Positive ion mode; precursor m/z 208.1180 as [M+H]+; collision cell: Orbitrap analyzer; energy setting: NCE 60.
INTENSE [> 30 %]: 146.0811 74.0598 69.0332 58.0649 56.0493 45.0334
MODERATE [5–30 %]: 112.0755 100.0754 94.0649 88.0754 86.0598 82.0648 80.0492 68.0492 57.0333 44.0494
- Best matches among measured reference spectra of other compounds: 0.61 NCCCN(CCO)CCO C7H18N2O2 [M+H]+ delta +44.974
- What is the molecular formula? C8H17NO5
- Product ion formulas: 74.0598 C3H8NO+; 56.0493 C3H6N+; 45.0334 C2H5O+
- Is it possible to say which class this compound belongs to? Piperidines
- Structural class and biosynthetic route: Alkaloids > Ornithine alkaloids
- Give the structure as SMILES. OCCN1CC(O)C(O)C(O)C1CO
- What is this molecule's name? Miglitol
- Occurs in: Hintonia latiflora
